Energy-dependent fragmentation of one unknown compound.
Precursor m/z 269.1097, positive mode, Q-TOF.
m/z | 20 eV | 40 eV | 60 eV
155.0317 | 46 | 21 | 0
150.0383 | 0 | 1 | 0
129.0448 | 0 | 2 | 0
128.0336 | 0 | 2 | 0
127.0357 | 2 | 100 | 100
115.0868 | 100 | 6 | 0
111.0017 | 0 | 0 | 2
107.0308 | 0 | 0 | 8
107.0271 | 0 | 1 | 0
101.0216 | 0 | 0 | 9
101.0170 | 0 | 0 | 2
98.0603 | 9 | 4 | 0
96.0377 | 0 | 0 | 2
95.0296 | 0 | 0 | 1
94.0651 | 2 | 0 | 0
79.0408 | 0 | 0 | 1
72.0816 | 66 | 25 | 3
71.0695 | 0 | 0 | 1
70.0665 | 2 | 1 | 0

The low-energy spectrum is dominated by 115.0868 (C5H11N2O+), the high-energy spectrum by 127.0357 (C7H5F2+).
adduct	[M+H]+
fragments	155.0317 C8H5F2O+; 127.0357 C7H5F2+; 115.0868 C5H11N2O+; 72.0816 C4H10N+
formula	C13H14F2N2O2
name	1-(4,6-difluoro-2,3-dihydro-1-benzofuran-3-yl)-3-methyl-3-(prop-2-en-1-yl)urea
smiles	C=CCN(C)C(=O)NC1COc2cc(F)cc(F)c21
